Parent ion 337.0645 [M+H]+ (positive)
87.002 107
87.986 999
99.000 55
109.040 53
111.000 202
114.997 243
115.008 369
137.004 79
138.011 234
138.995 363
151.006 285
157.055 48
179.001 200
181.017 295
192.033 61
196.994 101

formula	C13H13ClN6OS
fragments	151.006 C7H4ClN2+, 115.008 C2H3N4S+, 114.997 C3H3N2OS+
groups	thioether; benzene ring; aryl chloride
name	5-({[5-(2-chlorophenyl)-1,3,4-oxadiazol-2-yl]sulfanyl}methyl)-1-propyl-1H-1,2,3,4-tetrazole
smiles	c1(SCc2nnnn2CCC)nnc(-c2ccccc2Cl)o1
instrument	Bruker timsTOF Pro 2
collision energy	40 eV
